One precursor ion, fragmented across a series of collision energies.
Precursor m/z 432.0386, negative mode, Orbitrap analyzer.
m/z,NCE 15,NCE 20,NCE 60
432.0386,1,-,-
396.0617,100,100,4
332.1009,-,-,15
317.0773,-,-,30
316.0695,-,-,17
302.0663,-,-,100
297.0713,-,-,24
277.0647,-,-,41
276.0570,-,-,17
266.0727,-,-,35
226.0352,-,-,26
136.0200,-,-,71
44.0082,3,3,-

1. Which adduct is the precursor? [M+Cl]-
2. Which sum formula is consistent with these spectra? C17H14F3N3O3S
3. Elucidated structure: COc1ccc(-c2cc(C(F)F)nn2-c2ccc(S(N)(=O)=O)cc2)cc1F
4. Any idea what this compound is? Deracoxib
